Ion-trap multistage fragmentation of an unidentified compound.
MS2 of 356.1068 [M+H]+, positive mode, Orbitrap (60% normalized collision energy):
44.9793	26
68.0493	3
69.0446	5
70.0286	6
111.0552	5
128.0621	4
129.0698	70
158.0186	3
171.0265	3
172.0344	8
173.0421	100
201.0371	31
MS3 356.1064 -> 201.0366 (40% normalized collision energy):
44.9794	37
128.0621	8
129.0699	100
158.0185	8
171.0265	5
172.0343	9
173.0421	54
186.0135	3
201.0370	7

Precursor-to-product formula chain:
C18H18N3O3S+ -(C6H9N3O2)-> C12H9OS+
Q: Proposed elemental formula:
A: C18H17N3O3S
Q: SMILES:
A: Cc1ccc(-c2ccsc2C(=O)N2CCN3C(=O)NC(=O)C3C2)cc1
